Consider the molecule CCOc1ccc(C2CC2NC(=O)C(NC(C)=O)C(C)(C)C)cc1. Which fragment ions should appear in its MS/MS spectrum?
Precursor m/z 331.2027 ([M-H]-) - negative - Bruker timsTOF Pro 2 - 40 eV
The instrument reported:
119.051 40 C8H7O-
132.057 54 C9H8O-
144.043 56
146.062 999 C9H8NO-
154.088 46 C8H12NO2-
174.057 54 C10H8NO2-
260.152 141 C15H20N2O2-
289.192 676 C17H25N2O2-
CCS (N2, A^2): 194.8
